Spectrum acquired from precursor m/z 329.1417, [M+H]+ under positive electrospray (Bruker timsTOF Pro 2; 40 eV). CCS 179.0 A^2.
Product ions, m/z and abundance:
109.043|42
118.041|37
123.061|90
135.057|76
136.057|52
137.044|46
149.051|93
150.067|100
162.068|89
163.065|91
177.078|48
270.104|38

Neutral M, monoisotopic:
328.1336
Elemental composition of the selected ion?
C17H18FN4O2+
Label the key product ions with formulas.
136.057 C8H7FN+, 123.061 C8H8F+, 109.043 C7H6F+
m/z 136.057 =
C8H7FN+
What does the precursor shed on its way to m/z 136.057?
C9H11N3O2
Which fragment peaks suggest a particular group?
109.043 = fluorobenzyl
Suggest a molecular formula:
C17H17FN4O2
What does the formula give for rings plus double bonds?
11
Detected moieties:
aniline nitrogen, benzene ring, morpholine, pyrimidine, aryl fluoride
Any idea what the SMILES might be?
Cc1cc(C2CN(c3ncnc4onc(C)c34)CCO2)ccc1F
